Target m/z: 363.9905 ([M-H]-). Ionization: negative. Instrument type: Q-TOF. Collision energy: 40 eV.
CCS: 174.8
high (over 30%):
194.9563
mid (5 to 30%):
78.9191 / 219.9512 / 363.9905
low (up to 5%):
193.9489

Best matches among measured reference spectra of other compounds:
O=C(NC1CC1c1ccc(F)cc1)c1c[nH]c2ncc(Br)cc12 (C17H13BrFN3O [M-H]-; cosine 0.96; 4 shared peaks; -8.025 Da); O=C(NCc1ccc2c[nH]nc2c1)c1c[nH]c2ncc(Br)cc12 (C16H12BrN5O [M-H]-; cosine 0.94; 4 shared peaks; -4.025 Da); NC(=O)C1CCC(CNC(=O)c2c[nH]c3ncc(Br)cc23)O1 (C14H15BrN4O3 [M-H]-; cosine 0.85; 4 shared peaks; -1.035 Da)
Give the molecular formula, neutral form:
C15H10BrF2N3O
Note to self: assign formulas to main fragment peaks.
219.9512 C8H3BrN3-, 194.9563 C7H4BrN2-, 193.9489 C7H3BrN2-, 78.9191 Br-
What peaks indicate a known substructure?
78.9191 = bromide
2D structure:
O=C(NCc1cc(F)ccc1F)c1c[nH]c2ncc(Br)cc12
